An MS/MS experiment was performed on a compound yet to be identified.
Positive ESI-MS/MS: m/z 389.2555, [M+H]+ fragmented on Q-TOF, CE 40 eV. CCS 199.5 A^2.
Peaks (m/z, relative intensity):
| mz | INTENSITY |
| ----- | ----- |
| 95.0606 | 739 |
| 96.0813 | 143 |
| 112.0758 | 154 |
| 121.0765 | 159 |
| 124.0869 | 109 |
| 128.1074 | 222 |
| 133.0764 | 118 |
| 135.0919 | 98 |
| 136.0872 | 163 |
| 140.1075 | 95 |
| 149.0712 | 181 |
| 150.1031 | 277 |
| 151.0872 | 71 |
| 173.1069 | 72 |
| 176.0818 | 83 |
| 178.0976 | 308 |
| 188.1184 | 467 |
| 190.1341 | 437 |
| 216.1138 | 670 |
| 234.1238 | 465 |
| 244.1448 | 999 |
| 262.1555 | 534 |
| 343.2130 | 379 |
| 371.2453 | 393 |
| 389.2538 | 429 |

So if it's [M+H]+, the molecule itself is 389.2555 - 1.0073 = 388.2482 Da.
Tolerance 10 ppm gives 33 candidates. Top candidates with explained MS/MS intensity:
C14H32N10OS +0.2 ppm, 69%
C21H32N4O3 +2.0 ppm, 100%
C15H33N8O2P +4.7 ppm, 63%
C17H28N10O +8.9 ppm, 95%
Selected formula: C21H32N4O3 (error +2.0 ppm, RDBE 8).
Candidate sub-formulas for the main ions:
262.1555 C14H20N3O2+, loss of C7H13NO
244.1448 C14H18N3O+, loss of C7H15NO2
216.1138 C12H14N3O+, loss of C9H19NO2
188.1184 C11H14N3+, loss of C10H19NO3
95.0606 C5H7N2+, loss of C16H26N2O3
Portions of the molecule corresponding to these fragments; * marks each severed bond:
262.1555 *C(=O)C1CN(CC2(O)CCC2)CC1c1cnn(C)c1
244.1448 *C(=O)C1CN(CC2(*)CCC2)CC1c1cnn(C)c1
216.1138 *C1CN(CC2(O)CCC2)CC1c1cnn(*)c1
95.0606 *C(*)c1cnn(C)c1
Formula C21H32N4O3 - structure Cn1cc(C2CN(CC3(O)CCC3)CC2C(=O)N2CCOCC23CCC3)cn1.
